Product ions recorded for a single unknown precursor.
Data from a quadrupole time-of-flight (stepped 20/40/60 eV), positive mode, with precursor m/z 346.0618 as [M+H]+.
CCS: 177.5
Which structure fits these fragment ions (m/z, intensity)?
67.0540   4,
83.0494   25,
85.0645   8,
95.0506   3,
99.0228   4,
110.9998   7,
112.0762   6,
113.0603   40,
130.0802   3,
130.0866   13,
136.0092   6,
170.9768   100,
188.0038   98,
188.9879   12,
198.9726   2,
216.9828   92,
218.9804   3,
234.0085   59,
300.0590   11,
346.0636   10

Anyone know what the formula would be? C15H17Cl2NO4
Propose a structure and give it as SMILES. c1c(C(C)(NC(=O)C2COC(C)C2)C(=O)O)ccc(Cl)c1Cl
